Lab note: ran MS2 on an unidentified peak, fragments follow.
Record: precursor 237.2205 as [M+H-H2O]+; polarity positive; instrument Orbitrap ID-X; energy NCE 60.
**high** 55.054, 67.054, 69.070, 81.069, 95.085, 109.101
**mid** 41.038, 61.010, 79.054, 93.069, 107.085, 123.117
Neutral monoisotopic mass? 254.2246
Precursor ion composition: C16H29O+
Which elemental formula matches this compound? C16H30O2
What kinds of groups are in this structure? alcohol
2D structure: CC1(C)CCCC2(C)C1CCC(C)(O)C2CCO
Name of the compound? Ambroxdiol
